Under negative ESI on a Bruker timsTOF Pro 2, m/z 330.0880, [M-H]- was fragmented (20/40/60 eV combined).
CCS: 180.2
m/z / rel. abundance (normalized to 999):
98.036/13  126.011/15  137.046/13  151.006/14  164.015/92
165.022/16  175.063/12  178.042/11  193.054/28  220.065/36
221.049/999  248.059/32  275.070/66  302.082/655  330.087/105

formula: C14H14ClN7O
groups: amide; benzene ring; pyrazole; aryl chloride
smiles: CCc1c(NC(=O)Cn2cnnn2)cnn1-c1cccc(Cl)c1
